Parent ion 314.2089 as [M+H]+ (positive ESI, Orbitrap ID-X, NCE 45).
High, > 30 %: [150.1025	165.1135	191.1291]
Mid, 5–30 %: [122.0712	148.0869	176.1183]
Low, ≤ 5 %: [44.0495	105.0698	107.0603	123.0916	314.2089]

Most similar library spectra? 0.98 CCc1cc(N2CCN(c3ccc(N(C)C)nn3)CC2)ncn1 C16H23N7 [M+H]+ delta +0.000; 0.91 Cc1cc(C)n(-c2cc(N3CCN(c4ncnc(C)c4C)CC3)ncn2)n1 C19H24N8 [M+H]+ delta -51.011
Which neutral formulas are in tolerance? C18H26F3N (-0.4 ppm), C16H23N7 (+0.4 ppm), C12H28FN3O5 (+1.0 ppm), C13H24FN7O (-3.2 ppm); 6 CHNOPSFCl formulas within 5 ppm
Neutral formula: C16H23N7
Index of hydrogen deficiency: 9
Enter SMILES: Cc1cc(N2CCN(c3ccc(N(C)C)nn3)CC2)nc(C)n1
